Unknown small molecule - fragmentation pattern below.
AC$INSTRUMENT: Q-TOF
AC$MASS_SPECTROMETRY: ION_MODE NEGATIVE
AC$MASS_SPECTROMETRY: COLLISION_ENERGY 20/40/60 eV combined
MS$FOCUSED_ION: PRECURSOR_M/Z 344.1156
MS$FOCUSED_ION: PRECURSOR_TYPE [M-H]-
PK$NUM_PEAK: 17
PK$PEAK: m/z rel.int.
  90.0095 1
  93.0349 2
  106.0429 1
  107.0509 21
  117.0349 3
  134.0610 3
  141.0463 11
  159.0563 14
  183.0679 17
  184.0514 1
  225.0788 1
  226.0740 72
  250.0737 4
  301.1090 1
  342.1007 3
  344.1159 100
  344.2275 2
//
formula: C19H15N5O2
name: 6-[(2,3-dihydro-1-benzofuran-3-yl)amino]-1-phenyl-1H,4H,5H-pyrazolo[3,4-d]pyrimidin-4-one
smiles: c1(-n2ncc3c(=O)[nH]c(NC4COc5ccccc54)nc32)ccccc1
